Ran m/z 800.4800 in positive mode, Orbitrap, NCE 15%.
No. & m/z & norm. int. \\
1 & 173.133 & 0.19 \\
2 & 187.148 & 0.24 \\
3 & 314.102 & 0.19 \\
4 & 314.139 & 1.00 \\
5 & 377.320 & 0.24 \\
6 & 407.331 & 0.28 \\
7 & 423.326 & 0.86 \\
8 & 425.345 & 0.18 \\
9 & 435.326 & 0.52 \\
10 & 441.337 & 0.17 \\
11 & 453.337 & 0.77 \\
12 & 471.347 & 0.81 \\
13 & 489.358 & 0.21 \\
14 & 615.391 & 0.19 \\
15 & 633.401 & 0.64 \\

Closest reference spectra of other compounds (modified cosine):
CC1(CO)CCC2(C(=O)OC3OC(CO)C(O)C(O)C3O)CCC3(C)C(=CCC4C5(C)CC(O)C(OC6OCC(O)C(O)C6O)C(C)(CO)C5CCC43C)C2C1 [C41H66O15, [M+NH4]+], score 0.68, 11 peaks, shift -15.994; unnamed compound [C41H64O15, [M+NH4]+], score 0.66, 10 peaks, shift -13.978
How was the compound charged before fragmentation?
[M+NH4]+
Formula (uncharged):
C41H66O14
Ion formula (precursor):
C41H70NO14+
Mass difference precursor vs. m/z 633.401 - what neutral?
C5H13NO5
Identify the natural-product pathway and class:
Terpenoids / Triterpenoids / Oleanane triterpenoids
Which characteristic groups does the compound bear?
ester, alcohol, glycoside
Assigned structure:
OC1COC(OC2C(O)CC3(C)C(CCC4(C)C3CC=C3C5CC(C)(C)CCC5(C(=O)OC5OC(CO)C(O)C(O)C5O)CCC34C)C2(C)CO)C(O)C1O
What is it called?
3-Ara-28-Glc-Bayogenin
Known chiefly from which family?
Fabaceae
